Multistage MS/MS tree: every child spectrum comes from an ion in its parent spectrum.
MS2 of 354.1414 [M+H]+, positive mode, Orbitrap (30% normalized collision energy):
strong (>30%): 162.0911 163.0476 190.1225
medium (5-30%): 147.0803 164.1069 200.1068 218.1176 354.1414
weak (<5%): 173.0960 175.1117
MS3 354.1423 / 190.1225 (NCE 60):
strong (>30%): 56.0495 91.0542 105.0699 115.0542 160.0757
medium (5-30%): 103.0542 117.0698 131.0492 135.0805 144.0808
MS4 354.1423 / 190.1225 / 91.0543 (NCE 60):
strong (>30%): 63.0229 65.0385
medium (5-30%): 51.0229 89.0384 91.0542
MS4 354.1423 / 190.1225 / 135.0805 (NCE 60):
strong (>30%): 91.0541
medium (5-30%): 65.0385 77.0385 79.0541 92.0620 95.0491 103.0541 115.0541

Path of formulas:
C17H19F3N3O2+, minus C5H3F3N2O gives C12H16NO+, minus C5H9NO gives C7H7+
C17H19F3N3O2+, minus C5H3F3N2O gives C12H16NO+, minus C3H5N gives C9H11O+
formula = C17H18F3N3O2
smiles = COc1cccc2c1CN(C(=O)C(C)n1ccc(C(F)(F)F)n1)CC2
